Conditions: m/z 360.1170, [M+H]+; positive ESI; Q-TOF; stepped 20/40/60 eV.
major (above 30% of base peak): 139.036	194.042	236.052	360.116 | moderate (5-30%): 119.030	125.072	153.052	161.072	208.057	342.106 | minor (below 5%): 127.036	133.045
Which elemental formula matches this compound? C18H15F2N3O3
Write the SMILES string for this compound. Cn1cc(NC(=O)CCc2ncc(-c3c(F)cccc3F)o2)ccc1=O
